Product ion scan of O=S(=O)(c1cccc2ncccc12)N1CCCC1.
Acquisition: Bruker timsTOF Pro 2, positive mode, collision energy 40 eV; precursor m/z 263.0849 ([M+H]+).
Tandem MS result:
Weak [≤ 5 %]:
102.047	103.054	128.050 [C9H6N+]	194.028 [C9H8NO2S+]
Medium [5–30 %]:
146.061
Strong [> 30 %]:
129.058 [C9H7N+]	130.065 [C9H8N+]
Collision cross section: 158.0
